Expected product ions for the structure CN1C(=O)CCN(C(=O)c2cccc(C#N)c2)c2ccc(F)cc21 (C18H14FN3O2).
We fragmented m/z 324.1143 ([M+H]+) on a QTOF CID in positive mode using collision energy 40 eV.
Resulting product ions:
strong [over 30%]: m/z 102.0341 [C7H4N+], 130.0290 [C8H4NO+]
medium [5 to 30%]: m/z 151.0665 [C8H8FN2+], 177.0829 [C10H10FN2+], 252.0936 [C15H11FN3+]
weak [up to 5%]: m/z 124.0556 [C7H7FN+], 149.0513 [C8H6FN2+]
